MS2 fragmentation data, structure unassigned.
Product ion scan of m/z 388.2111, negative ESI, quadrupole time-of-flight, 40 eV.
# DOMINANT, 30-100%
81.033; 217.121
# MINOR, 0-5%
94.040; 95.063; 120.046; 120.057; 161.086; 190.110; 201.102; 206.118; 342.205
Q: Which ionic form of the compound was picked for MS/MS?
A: [M+HCOO]-
Q: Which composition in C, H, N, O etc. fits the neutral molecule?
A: C17H25N7O
Q: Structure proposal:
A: CCCC1CC1NC(=O)Nc1cnn(Cc2nnc3n2CCCC3)c1
